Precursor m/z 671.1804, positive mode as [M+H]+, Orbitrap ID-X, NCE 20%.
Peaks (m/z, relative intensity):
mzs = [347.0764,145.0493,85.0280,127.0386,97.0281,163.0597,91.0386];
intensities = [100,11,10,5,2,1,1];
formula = C29H34O18
np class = Shikimates and Phenylpropanoids / Flavonoids / Flavonols
smiles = COc1cc(-c2oc3cc(O)c(OC)c(O)c3c(=O)c2OC2OC(COC3OC(CO)C(O)C(O)C3O)C(O)C(O)C2O)ccc1O
name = Spinacetin 3-gentiobioside
reported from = Spinacia oleracea
